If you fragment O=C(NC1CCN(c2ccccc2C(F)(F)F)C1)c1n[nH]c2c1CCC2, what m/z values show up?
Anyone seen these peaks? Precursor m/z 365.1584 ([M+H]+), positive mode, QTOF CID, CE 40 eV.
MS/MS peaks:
strong (>30%): 130.0658 135.0558 214.0846
medium (5-30%): 154.0471 154.0655 171.0921 172.0377 174.0529 174.0718 176.0826 194.0783 256.0887 305.1407
weak (<5%): 127.0364 134.0720 150.0721 190.0979 212.0691 253.1087 263.1308
CCS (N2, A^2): 179.9
